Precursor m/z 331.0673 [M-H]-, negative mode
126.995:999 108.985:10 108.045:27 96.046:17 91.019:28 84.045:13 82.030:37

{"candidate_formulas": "C14H15ClF2N2O3 (+2.0 ppm), C14H17FO6S (+4.8 ppm), C8H16ClF2N6O2P (+5.1 ppm), C13H17ClN2O6 (-8.8 ppm), C12H14ClF5N2O (+9.3 ppm); 87 CHNOPSFCl formulas within 10 ppm", "formula": "C14H15ClF2N2O3", "fragments": "82.030 C4H4NO-", "smiles": "FC(F)Oc1ccc(C(=O)NC2CCNC(=O)CC2)cc1Cl", "instrument": "Bruker timsTOF Pro 2", "collision_energy": "60 eV", "ccs": "175.5"}
